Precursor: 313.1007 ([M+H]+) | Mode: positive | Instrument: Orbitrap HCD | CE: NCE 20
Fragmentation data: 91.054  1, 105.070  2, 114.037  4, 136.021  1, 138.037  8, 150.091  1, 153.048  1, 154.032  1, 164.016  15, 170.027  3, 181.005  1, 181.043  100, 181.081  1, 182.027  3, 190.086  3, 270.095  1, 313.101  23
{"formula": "C17H16N2O2S", "name": "2-(4-METHYLPHENYL)-N-[3-(5-METHYLTHIOPHEN-2-YL)-1,2-OXAZOL-5-YL]ACETAMIDE", "smiles": "c1(C)ccc(-c2cc(NC(=O)Cc3ccc(C)cc3)on2)s1"}
